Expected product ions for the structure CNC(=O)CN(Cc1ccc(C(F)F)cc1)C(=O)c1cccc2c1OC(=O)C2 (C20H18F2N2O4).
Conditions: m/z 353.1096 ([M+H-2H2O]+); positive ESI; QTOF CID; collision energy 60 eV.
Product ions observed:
205.077/100 C11H10FN2O+
207.092/77
239.065/49
129.045/47
146.007/35
77.040/24
193.089/13
72.046/5 C3H6NO+
102.034/5
165.070/4
222.038/4 C11H6F2NO2+
104.051/3
Ion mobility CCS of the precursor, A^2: 256.1
